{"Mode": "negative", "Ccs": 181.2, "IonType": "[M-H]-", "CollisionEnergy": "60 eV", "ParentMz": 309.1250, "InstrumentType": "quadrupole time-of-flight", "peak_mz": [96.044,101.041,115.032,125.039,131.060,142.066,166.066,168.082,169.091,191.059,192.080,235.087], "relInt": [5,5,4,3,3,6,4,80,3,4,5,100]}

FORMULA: C18H18N2O3
NAME: 1-(2-methyl-6-phenylpyridine-3-carbonyl)pyrrolidine-2-carboxylic acid
SMILES: Cc1nc(-c2ccccc2)ccc1C(=O)N1CCCC1C(=O)O
